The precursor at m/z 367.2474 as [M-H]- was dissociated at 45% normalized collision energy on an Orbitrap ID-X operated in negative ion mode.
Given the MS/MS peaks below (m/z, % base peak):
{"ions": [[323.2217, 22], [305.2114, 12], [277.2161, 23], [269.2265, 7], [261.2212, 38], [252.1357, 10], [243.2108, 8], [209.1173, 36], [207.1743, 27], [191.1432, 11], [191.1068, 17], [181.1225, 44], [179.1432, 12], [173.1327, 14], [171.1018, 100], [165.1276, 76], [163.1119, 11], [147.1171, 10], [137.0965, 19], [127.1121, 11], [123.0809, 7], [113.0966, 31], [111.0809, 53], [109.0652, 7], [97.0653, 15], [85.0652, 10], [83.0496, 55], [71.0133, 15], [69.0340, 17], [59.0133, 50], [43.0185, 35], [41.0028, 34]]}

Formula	C21H36O5
Smiles	CCCCCC(C)(O)C=CC1C(O)CC(O)C1CC=CCCCC(=O)O
Name	Carboprost
